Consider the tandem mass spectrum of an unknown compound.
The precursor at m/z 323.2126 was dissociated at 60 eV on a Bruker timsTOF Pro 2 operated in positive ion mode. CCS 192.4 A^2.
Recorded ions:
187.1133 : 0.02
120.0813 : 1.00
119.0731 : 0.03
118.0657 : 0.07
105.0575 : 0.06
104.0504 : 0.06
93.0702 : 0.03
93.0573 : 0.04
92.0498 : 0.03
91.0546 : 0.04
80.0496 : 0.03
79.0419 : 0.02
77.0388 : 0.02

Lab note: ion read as [M+H]+, so M = 323.2126 - 1.0073 = 322.2053 Da.
Elemental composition C21H26N2O (+2.5 ppm, RDBE 10), picked from 17 formulas within 10 ppm.
The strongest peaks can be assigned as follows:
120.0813 C8H10N+, loss of C13H17NO
118.0657 C8H8N+, loss of C13H19NO
105.0575 C7H7N+, loss of C14H20NO
104.0504 C7H6N+, loss of C14H21NO
91.0546 C7H7+, loss of C14H20N2O; benzyl/tropylium
Assign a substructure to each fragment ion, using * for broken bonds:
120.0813 *CC(C)c1ccncc1
118.0657 *CC(C)c1ccncc1
105.0575 *C(C)c1ccncc1
104.0504 *C(C)c1ccncc1
Identified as 4-cyclohexyl-N-[2-(pyridin-4-yl)propyl]benzamide (C21H26N2O); SMILES: CC(CNC(=O)c1ccc(C2CCCCC2)cc1)c1ccncc1
